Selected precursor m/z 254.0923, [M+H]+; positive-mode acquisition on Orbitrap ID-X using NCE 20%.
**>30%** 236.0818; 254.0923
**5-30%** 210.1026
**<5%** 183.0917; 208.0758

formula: C14H11N3O2
smiles: Cn1nc(C(=O)O)c2c(-c3ccccc3)ccnc21
name: 1-methyl-4-phenyl-1H-pyrazolo[3,4-b]pyridine-3-carboxylic acid
